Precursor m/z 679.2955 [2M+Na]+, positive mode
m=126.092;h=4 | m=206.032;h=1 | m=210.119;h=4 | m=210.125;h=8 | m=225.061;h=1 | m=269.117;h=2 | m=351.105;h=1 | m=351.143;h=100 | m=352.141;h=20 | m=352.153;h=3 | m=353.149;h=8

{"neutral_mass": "328.1535", "formula": "C17H20N4O3", "smiles": "C1C(C)OC(c2nnc(C)o2)CN1CCOc1ccccc1C#N", "instrument": "Bruker timsTOF Pro 2", "collision_energy": "60 eV", "ccs": "262.1"}
